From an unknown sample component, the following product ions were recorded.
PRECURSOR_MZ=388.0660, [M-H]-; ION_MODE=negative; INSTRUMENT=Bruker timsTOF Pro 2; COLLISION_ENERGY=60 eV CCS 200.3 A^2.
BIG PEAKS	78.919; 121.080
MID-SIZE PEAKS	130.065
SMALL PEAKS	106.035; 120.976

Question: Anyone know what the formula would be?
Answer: C18H20BrN3O2
Question: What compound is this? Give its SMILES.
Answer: O=C(c1[nH]nc2c1CCCC2)N1CCOC(c2cccc(Br)c2)C1
